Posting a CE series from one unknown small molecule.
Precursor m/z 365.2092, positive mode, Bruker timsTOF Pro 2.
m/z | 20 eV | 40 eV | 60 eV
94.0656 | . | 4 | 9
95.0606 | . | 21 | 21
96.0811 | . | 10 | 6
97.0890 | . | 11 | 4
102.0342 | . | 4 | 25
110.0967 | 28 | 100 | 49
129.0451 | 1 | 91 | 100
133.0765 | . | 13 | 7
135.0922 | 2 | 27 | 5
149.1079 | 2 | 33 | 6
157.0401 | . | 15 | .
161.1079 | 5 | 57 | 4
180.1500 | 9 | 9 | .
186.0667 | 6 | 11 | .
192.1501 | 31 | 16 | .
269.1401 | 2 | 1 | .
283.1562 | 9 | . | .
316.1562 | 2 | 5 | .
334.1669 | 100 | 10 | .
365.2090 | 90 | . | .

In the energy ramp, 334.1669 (C19H20N5O+) starts as the base peak and 129.0451 (C8H5N2+) ends as it.
ADDUCT	[M+H]+
FORMULA	C20H24N6O
NAME	N-{[(2R,3S)-1-methyl-2-(1-methyl-1H-pyrazol-5-yl)piperidin-3-yl]methyl}quinoxaline-2-carboxamide
SMILES	CN1CCCC(CNC(=O)c2cnc3ccccc3n2)C1c1ccnn1C
